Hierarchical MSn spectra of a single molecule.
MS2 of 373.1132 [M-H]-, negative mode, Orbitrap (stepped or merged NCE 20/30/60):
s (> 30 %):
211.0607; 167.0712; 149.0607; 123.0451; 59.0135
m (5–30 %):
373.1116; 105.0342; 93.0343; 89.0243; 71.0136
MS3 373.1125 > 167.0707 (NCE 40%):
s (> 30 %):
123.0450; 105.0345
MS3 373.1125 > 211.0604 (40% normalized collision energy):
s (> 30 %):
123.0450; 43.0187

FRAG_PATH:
C16H21O10- -(C7H10O7)-> C9H11O3-
C16H21O10- -(C6H10O5)-> C10H11O5-
{"formula": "C16H22O10", "class": "Terpene glycosides", "np_class": "Terpenoids; Monoterpenoids; Iridoids monoterpenoids", "smiles": "O=C(O)C1=COC(OC2OC(CO)C(O)C(O)C2O)C2C(CO)=CCC12", "name": "Geniposidic acid", "reported_from": "Eucommia ulmoides, Gardenia jasminoides, Galium mollugo, Cistanche tubulosa and 45 more"}
